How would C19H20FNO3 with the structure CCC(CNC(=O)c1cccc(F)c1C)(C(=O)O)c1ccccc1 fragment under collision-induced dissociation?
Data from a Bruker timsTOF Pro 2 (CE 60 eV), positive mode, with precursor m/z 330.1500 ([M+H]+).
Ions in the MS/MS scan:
strong, above 30% of base peak: 109.045 [C7H6F+]. medium, 5-30%: 137.040 [C8H6FO+],83.030,91.055.
CCS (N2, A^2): 173.4
